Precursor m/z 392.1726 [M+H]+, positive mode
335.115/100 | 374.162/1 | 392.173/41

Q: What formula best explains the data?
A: C21H21N5O3
Q: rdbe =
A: 14
Q: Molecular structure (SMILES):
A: c1nc(-c2ccc(OCC(=O)Nc3cccc(C(=O)NC4CC4)c3)cc2)nn1C
Q: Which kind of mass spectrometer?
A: Bruker timsTOF Pro 2
Q: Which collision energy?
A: 20 eV
Q: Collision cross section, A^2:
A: 190.8
